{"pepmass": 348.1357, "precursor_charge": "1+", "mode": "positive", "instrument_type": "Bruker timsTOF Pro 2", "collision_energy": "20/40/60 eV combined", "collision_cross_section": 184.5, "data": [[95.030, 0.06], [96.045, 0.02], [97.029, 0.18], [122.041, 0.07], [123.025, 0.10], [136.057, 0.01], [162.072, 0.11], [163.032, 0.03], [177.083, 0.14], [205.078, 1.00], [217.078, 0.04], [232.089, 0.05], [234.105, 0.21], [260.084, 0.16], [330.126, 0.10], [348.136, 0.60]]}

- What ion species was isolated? [M+H]+
- Top-ranked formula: C17H18FN3O4
- Propose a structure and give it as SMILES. CC1(c2nnc(-c3cccc(F)c3)o2)CN(C(=O)C2(O)CCOC2)C1
